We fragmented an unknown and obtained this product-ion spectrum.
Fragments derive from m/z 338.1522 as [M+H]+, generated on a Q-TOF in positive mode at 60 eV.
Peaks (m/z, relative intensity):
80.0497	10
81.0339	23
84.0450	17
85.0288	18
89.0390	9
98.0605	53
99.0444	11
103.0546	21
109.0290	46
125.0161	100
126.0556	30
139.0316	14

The [M+H]+ assignment implies a neutral mass of 338.1522 - 1.0073 = 337.1449 Da.
Elemental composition C18H24ClNO3 (+1.3 ppm, RDBE 7), picked from 49 formulas within 10 ppm.
Explaining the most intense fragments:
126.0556 C6H8NO2+, loss of C12H17ClO
125.0161 C7H6Cl+, loss of C11H19NO3; chlorobenzyl
109.0290 C6H5O2+, loss of C12H20ClNO
98.0605 C5H8NO+, loss of C13H17ClO2
85.0288 C4H5O2+, loss of C14H20ClNO
84.0450 C4H6NO+, loss of C14H19ClO2
81.0339 C5H5O+, loss of C13H20ClNO2
Fragment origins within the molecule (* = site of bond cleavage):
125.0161 *Cc1ccc(Cl)cc1
85.0288 *C1COC(=O)C1
Identification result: N-[1-(4-chlorophenyl)-2,3-dimethylbutan-2-yl]-2-(5-oxooxolan-3-yl)acetamide (C18H24ClNO3) with SMILES c1(CC(C)(NC(=O)CC2COC(=O)C2)C(C)C)ccc(Cl)cc1.
